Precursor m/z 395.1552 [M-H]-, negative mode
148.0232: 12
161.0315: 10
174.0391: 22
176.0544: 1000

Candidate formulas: C21H21F5N2 (0.0 ppm), C21H24N4O2S (+1.2 ppm), C10H27ClF2N8O2S (-2.4 ppm), C14H28ClF3N2O5 (-3.6 ppm), C13H22F6N4O3 (+7.2 ppm); 118 CHNOPSFCl formulas within 10 ppm
Empirical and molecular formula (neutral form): C21H24N4O2S
Exercise: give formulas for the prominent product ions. 176.0544 C10H10NS-
rdbe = 12
Proper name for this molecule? 3,4,6-trimethyl-N-{[6-(morpholin-4-yl)pyridin-3-yl]methyl}thieno[2,3-b]pyridine-2-carboxamide
What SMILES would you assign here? Cc1cc(C)c2c(C)c(C(=O)NCc3ccc(N4CCOCC4)nc3)sc2n1
Instrument: Bruker timsTOF Pro 2
Energy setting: 40 eV
CCS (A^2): 210.9
